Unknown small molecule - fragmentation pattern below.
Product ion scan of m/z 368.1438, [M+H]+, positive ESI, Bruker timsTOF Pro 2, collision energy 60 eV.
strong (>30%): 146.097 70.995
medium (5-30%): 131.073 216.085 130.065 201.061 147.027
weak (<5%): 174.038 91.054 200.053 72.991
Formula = C20H21N3O2S
Smiles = CNC(=O)c1ccc(=O)n(Cc2csc(-c3ccc(C(C)C)cc3)n2)c1
